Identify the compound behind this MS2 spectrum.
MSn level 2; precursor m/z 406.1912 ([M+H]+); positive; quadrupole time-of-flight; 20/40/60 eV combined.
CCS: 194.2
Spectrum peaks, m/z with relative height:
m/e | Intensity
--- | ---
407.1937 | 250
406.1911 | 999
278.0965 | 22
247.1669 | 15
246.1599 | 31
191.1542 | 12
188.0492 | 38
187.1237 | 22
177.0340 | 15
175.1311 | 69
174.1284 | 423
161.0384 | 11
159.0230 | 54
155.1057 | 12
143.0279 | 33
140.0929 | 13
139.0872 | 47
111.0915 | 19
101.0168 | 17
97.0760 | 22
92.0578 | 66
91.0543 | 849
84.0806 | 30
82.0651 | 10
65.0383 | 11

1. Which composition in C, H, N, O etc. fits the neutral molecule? C19H27N5O3S
2. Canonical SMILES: N(C(=O)CNS(=O)(=O)c1cn(C)c(C)n1)C1CCCN(Cc2ccccc2)C1
